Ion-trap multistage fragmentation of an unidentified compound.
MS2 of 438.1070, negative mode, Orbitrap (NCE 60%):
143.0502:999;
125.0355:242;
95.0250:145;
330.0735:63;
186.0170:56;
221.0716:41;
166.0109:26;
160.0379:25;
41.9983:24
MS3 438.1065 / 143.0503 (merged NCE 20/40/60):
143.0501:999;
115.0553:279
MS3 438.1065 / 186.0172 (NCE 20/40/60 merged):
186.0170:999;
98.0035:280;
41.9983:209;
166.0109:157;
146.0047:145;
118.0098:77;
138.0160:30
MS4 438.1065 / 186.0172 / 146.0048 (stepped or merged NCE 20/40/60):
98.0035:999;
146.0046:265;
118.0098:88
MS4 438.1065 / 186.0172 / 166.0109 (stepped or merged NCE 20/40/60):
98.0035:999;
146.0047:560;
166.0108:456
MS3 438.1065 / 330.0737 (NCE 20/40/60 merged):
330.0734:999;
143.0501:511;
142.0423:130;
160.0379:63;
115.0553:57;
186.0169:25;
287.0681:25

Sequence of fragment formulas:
C23H15F3N3O3-, minus C13H8F3N3O2 gives C10H7O-
C23H15F3N3O3-, minus C15H12N2O2 gives C8H3F3NO-, minus F2H2 gives C8HFNO-
C23H15F3N3O3-, minus C15H12N2O2 gives C8H3F3NO-, minus FH gives C8H2F2NO-
Question: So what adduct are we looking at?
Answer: [M-H]-
Question: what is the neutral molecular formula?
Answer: C23H16F3N3O3
Question: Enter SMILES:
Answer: O=C(Nc1cccc(C(F)(F)F)c1)c1cccc2cc(Oc3cc(CO)ncn3)ccc12
